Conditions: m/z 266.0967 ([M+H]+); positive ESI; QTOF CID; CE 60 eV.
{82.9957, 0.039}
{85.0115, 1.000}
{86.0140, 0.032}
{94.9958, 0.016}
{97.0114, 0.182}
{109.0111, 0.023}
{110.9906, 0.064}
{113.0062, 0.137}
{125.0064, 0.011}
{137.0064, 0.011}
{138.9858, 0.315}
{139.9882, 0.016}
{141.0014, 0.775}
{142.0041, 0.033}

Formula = C12H15N3O2S
Groups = carboxylic acid, tertiary amine, thiophene, pyrazole
Smiles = CN(CCn1cccn1)Cc1ccsc1C(=O)O
